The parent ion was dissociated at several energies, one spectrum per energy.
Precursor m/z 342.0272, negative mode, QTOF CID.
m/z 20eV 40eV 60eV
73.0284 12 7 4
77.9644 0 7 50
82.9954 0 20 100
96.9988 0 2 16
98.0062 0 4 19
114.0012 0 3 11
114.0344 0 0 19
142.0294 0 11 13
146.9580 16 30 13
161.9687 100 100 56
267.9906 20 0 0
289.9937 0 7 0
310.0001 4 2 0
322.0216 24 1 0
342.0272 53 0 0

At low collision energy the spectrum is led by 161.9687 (C4H4NO2S2-); at high energy, 82.9954 (C4H3S-) takes over.
Question: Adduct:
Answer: [M-H]-
Question: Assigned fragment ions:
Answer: 322.0216 C14H12NO4S2-, 267.9906 C11H7FNO2S2-, 161.9687 C4H4NO2S2-, 146.9580 C4H3O2S2-, 142.0294 C9H4NO-, 114.0344 C8H4N-, 82.9954 C4H3S-, 77.9644 NO2S-
Question: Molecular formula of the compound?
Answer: C14H14FNO4S2
Question: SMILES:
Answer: COC(=O)CC(NS(=O)(=O)c1ccsc1)c1ccc(F)cc1
